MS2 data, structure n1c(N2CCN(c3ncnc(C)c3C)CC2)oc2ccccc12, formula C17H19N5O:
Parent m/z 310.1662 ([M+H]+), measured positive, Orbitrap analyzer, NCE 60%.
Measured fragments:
44.049:55 66.034:44 82.065:27 106.065:53 107.060:30 109.076:29 121.076:24 123.091:206 133.076:47 134.060:56 134.071:56 148.087:30 150.102:999 161.071:207 176.118:172 187.087:140
